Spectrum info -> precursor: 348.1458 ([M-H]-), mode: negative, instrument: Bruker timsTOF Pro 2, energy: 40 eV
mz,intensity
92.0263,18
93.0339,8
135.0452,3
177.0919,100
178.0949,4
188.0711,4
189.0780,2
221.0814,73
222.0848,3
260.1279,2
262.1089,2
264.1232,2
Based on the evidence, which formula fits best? C18H23NO6. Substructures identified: carboxylic acid, amide, benzene ring, morpholine. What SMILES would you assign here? O=C(O)CC1CN(C(=O)c2cccc(OCC3CCCO3)c2)CCO1.
